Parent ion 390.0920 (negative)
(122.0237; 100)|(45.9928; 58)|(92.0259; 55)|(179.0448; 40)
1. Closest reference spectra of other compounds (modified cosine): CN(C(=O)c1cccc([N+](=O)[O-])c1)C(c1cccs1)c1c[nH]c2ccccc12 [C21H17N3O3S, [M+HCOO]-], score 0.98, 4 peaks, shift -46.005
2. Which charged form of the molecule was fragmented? [M-H]-
3. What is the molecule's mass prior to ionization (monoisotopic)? 391.0991
4. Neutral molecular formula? C21H17N3O3S
5. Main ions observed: 45.9928 NO2-
6. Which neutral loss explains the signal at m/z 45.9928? C21H16N2OS
7. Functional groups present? amide, nitro, benzene ring, indole, thiophene
8. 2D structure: CN(C(=O)c1ccccc1[N+](=O)[O-])C(c1cccs1)c1c[nH]c2ccccc12
9. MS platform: Orbitrap ID-X
10. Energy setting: 30% (normalized)
